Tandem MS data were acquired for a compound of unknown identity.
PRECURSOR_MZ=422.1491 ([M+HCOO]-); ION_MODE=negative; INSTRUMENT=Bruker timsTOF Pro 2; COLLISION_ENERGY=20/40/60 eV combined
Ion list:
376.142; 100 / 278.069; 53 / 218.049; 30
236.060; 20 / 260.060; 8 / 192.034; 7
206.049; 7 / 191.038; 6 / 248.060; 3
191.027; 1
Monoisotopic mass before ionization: 377.1506. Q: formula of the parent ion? C20H25ClN3O5-. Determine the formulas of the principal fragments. 376.142 C19H23ClN3O3-, 278.069 C13H13ClN3O2-, 260.060 C13H11ClN3O-, 236.060 C11H11ClN3O-, 218.049 C11H9ClN3-. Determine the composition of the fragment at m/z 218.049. C11H9ClN3-. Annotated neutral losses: CH2O2 (formic acid from the adduct) to 376.142. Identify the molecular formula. C19H24ClN3O3. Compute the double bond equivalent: 9. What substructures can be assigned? amide, alcohol, benzene ring, pyrazole, aryl chloride. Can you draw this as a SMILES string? O=C(CC1(O)CCCCC1)Nc1cc(-c2ccc(Cl)cc2)nn1CCO.
